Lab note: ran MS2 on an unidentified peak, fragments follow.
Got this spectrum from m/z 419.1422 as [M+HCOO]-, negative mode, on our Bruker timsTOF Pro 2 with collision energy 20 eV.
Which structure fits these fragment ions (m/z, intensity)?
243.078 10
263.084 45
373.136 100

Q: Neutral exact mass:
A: 374.1442
Q: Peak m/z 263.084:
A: C13H12FN2O3-
Q: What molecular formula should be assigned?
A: C20H20F2N2O3
Q: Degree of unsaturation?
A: 11
Q: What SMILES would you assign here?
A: CC(=O)Nc1ccc(F)c(C(=O)N2CCC(O)(Cc3ccc(F)cc3)C2)c1
